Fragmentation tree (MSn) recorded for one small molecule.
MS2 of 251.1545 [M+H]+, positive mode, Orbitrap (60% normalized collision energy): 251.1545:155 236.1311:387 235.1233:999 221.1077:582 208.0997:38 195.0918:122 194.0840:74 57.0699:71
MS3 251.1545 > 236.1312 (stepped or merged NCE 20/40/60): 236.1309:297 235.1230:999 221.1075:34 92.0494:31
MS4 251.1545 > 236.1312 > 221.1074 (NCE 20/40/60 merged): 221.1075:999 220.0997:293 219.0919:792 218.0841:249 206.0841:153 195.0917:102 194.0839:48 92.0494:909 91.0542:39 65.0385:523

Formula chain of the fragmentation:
C17H19N2+ -(CH3)-> C16H16N2+ -(CH3)-> C15H13N2+
Formula: C17H18N2
Class: Phenylbenzimidazoles
Smiles: CC(C)(C)c1ccc(-c2nc3ccccc3[nH]2)cc1
